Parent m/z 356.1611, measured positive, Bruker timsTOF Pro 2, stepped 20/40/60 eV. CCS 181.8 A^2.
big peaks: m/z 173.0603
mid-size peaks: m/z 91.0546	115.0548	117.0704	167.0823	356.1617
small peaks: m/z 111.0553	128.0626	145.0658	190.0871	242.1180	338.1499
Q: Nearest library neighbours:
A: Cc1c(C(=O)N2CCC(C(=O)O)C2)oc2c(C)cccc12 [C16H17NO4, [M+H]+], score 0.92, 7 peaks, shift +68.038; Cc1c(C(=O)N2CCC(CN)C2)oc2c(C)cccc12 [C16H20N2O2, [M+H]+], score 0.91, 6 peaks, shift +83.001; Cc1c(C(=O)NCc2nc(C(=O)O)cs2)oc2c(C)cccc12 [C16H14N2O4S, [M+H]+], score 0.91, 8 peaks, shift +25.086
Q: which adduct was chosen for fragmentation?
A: [M+H]+
Q: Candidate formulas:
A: C19H21N3O4 (+1.7 ppm), C11H26ClN7O2S (-5.3 ppm), C16H31ClFNS2 (-9.1 ppm); 60 CHNOPSFCl formulas within 10 ppm
Q: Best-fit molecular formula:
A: C19H21N3O4
Q: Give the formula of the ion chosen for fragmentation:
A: C19H22N3O4+
Q: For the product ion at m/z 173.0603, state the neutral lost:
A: C8H13N3O2
Q: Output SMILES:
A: c1cc(C)c2oc(C(=O)NC3COCC3Oc3cnn(C)c3)c(C)c2c1
